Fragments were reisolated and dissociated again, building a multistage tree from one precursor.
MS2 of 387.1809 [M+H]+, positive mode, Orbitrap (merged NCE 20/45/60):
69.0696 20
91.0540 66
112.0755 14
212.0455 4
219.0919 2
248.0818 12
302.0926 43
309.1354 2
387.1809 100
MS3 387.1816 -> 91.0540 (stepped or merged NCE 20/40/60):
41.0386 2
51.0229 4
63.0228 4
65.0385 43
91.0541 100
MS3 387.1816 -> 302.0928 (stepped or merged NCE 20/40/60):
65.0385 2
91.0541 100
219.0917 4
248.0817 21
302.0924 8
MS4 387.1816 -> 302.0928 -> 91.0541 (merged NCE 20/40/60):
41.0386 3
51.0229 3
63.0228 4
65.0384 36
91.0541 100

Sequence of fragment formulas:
C23H23N4O2+ -(C16H16N4O2)-> C7H7+
C23H23N4O2+ -(C5H11N)-> C18H12N3O2+ -(C11H5N3O2)-> C7H7+
- Formula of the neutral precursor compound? C23H22N4O2
- Chemical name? 5-BENZYL-7-(PIPERIDINE-1-CARBONYL)-4H,5H-PYRAZOLO[1,5-A]QUINOXALIN-4-ONE
- Candidate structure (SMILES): O=C(c1ccc2c(c1)n(Cc1ccccc1)c(=O)c1ccnn12)N1CCCCC1
